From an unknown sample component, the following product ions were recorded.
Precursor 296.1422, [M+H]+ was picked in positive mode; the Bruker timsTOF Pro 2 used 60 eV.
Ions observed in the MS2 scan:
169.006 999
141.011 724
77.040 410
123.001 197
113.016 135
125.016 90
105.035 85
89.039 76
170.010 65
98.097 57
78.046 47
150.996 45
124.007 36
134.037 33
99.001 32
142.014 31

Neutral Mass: 295.1339
Precursor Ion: C16H23ClNO2+
Fragments: 169.006 C8H6ClO2+, 141.011 C7H6ClO+, 77.040 C6H5+
Diagnostic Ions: 125.016 = chlorobenzyl; 105.035 = benzoyl; 77.040 = phenyl
Formula: C16H22ClNO2
Rdbe: 6
Groups: carboxylic acid; tertiary amine; benzene ring; aryl chloride
Smiles: CCC1CCCCCN1Cc1cc(C(=O)O)ccc1Cl
